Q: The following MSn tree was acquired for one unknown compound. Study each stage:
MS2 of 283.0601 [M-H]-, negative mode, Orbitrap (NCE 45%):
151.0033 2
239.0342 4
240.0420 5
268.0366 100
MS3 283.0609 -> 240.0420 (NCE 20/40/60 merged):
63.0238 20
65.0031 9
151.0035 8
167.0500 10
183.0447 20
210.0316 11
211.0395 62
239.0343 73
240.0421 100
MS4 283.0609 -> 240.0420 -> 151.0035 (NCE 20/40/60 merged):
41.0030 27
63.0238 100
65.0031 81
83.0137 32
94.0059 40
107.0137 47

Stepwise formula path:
C16H11O5- -(C2H3O)-> C14H8O4-
Formula: C16H12O5
Smiles: COc1ccc(-c2cc(=O)c3c(O)cc(O)cc3o2)cc1
Name: acacetin
